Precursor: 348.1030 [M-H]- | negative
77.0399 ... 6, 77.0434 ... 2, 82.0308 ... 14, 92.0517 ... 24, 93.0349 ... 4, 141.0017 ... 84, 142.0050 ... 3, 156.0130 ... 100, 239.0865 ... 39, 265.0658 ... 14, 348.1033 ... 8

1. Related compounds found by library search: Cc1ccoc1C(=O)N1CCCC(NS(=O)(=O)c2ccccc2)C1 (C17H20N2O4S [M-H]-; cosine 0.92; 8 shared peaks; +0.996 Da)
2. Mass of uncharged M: 349.1096
3. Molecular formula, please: C16H19N3O4S
4. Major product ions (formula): 265.0658 C12H13N2O3S-, 239.0865 C11H15N2O2S-, 156.0130 C6H6NO2S-, 141.0017 C6H5O2S-, 92.0517 C6H6N-
5. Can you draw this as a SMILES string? Cc1cc(C(=O)N2CCCC(NS(=O)(=O)c3ccccc3)C2)on1
6. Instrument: Bruker timsTOF Pro 2
7. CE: 40 eV
8. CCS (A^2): 178.3
